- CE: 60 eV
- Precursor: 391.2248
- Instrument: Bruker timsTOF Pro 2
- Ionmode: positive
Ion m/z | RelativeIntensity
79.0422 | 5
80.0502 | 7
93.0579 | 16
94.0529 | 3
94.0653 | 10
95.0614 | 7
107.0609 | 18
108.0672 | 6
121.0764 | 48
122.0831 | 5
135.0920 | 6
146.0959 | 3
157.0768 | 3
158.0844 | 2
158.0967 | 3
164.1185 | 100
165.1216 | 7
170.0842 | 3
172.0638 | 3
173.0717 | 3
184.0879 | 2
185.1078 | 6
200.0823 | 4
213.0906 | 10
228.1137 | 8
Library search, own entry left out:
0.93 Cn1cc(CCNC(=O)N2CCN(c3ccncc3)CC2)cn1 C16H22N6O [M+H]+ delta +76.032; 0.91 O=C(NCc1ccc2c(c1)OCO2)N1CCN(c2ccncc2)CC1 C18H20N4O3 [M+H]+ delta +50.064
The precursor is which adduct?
[M+H]+
Enter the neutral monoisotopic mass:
390.2168
Which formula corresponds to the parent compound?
C22H26N6O
Q: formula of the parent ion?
C22H27N6O+
Which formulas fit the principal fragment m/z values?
228.1137 C13H14N3O+; 185.1078 C12H13N2+; 164.1185 C9H14N3+; 135.0920 C8H11N2+; 121.0764 C7H9N2+; 107.0609 C6H7N2+; 95.0614 C5H7N2+; 80.0502 C5H6N+
Which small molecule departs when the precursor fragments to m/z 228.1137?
C9H13N3
Annotation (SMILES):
CCc1c(NC(=O)N2CCN(c3ccncc3)CC2)cnn1-c1cccc(C)c1
Structure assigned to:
N-[5-ethyl-1-(3-methylphenyl)-1H-pyrazol-4-yl]-4-(pyridin-4-yl)piperazine-1-carboxamide
